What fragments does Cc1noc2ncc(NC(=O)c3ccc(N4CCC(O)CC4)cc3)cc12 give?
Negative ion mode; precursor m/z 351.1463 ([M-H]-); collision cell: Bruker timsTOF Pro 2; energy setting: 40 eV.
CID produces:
[160.0152, 999] (C7H2N3O2-); [243.1140, 21]; [335.1168, 67] (C18H15N4O3-); [336.1242, 618] (C18H16N4O3-)
CCS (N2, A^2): 196.9
